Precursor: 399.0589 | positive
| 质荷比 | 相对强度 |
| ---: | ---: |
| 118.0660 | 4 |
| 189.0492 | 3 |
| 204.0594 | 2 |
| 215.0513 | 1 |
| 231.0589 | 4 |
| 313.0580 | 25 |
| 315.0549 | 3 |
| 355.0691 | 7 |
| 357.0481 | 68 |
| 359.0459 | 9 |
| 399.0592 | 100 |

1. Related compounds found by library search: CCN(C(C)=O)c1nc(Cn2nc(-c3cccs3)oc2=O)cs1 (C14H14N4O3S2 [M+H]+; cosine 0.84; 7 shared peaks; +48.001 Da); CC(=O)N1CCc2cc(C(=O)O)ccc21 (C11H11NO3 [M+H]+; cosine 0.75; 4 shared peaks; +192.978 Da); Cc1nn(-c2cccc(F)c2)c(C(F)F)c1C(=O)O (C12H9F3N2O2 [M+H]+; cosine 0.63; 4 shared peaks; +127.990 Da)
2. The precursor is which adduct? [M+H]+
3. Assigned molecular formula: C18H14N4O3S2
4. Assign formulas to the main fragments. 357.0481 C16H13N4O2S2+; 355.0691 C17H15N4OS2+; 313.0580 C15H13N4S2+
5. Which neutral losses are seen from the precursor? C2H2O (ketene) to 357.0481
6. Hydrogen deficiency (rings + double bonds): 14
7. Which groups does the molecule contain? amide; benzene ring; thiophene; thiazole
8. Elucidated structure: CC(=O)N(c1ccccc1)c1nc(Cn2nc(-c3cccs3)oc2=O)cs1
9. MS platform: Bruker timsTOF Pro 2
10. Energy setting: 20 eV
11. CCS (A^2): 190.0
